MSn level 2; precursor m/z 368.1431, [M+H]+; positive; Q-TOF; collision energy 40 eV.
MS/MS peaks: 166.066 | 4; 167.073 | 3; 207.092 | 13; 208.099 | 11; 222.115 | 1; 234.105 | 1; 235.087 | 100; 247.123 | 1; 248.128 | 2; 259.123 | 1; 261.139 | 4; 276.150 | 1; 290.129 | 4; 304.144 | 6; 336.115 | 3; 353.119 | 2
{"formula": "C20H21N3O2S", "smiles": "Cc1nc2cc(C(=O)NCC3(S(C)=O)CC3)ccc2n1-c1ccccc1", "name": "N-[(1-methanesulfinylcyclopropyl)methyl]-2-methyl-1-phenyl-1H-1,3-benzodiazole-5-carboxamide"}
